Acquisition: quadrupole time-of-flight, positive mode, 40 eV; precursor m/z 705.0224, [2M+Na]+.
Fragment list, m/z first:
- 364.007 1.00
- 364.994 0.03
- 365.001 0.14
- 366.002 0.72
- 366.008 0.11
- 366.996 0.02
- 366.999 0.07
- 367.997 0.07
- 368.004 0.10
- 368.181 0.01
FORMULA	C14H13Cl2N3OS
